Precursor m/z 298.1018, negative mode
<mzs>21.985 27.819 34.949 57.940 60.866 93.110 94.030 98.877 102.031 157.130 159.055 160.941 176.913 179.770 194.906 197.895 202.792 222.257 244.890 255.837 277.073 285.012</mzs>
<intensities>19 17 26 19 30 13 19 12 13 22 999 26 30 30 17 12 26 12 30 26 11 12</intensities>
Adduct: [M-H]-
Formula: C16H17N3OS
Groups: amide, benzene ring, indole, thiazole
Smiles: O=C(NCCc1ncc(CC)s1)c1cc2ccccc2[nH]1
Instrument: Bruker timsTOF Pro 2
Collision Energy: 20 eV
Ccs: 183.0
